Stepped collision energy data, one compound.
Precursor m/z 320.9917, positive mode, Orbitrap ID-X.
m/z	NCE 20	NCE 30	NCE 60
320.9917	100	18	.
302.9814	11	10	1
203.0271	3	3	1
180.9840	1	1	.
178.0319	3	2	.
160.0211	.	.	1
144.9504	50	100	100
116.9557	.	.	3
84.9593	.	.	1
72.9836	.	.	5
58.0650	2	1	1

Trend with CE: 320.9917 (C14H10ClN2OS2+) dominant early, 144.9504 (C5H2ClOS+) dominant late.
1. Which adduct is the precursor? [M+H]+
2. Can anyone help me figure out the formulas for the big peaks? 302.9814 C14H8ClN2S2+, 144.9504 C5H2ClOS+
3. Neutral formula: C14H9ClN2OS2
4. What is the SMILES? O=C(Nc1nc(-c2ccccc2)cs1)c1ccc(Cl)s1
